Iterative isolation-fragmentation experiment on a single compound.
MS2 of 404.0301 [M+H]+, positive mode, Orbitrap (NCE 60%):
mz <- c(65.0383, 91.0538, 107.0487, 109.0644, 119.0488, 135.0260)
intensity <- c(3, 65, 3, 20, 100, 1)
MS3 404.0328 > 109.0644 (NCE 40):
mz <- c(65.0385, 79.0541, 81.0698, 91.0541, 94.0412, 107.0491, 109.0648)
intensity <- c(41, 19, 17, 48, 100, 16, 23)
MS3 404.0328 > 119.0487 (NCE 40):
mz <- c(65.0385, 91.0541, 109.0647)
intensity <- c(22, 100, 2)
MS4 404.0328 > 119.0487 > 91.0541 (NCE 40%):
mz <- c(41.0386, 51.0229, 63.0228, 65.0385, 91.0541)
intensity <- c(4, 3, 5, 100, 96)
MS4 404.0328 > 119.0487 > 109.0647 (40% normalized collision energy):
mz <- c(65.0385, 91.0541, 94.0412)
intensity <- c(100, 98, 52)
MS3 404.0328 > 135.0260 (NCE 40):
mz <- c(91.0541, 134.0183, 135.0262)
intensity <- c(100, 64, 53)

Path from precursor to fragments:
C19H19BrNO2S+ -(C12H10BrNOS)-> C7H9O+
C19H19BrNO2S+ -(C11H12BrNOS)-> C8H7O+ -(CO)-> C7H7+
{"formula": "C19H18BrNO2S", "smiles": "Brc1ccc(OC(=O)c2ccccc2C)c(C(=S)N2CCCC2)c1", "name": "4-bromo-2-(1-pyrrolidinylcarbonothioyl)phenyl 2-methylbenzoate"}
